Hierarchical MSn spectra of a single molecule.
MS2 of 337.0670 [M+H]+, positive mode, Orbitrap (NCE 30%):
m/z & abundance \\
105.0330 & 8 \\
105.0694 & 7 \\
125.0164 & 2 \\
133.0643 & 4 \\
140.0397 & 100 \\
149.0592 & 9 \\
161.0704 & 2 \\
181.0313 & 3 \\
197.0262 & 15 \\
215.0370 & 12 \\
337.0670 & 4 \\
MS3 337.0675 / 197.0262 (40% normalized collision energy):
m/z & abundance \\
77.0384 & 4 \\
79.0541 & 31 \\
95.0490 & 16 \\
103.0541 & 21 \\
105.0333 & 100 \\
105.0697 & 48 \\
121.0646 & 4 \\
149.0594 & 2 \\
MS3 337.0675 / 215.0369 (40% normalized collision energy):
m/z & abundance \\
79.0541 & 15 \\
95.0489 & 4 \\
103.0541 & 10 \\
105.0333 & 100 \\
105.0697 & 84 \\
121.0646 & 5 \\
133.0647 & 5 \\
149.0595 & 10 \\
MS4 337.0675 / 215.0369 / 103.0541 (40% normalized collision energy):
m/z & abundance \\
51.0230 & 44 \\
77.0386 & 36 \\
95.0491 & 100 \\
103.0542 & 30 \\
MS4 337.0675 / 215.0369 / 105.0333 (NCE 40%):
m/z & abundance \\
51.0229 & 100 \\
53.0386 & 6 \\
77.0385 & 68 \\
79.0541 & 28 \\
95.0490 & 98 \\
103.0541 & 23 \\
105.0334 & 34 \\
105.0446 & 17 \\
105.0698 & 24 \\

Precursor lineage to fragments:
C15H17N2O3S2+, minus C6H8N2S gives C9H9O3S+
Question: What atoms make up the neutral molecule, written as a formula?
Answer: C15H16N2O3S2
Question: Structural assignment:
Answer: CSc1ccc(NS(=O)(=O)c2cccc3c2OCCC3)nc1
